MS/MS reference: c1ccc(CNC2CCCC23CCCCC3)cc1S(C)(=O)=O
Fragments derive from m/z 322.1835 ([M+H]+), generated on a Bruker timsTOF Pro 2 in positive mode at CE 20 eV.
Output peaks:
strong (>30%): 81.071 169.032 186.059 322.184
medium (5-30%): 95.086 137.133
